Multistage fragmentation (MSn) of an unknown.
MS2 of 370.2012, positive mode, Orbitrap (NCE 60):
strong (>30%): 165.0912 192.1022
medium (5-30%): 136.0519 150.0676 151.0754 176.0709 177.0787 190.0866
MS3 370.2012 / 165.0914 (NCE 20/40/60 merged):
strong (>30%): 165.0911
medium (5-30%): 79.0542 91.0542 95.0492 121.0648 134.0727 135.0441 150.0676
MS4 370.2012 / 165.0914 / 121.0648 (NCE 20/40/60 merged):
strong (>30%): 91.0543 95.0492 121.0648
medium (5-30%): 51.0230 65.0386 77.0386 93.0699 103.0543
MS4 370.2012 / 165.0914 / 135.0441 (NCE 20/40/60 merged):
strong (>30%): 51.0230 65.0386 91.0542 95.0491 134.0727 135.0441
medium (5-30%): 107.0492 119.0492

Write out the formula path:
C22H28NO4+, minus C12H15NO2 gives C10H13O2+, minus C2H4O gives C8H9O+
C22H28NO4+, minus C12H15NO2 gives C10H13O2+, minus C2H6 gives C8H7O2+
{"adduct": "[M+H]+", "formula": "C22H27NO4", "smiles": "COc1cc2c(cc1OC)C1C(C)c3ccc(OC)c(OC)c3CN1CC2", "name": "Corydaline"}
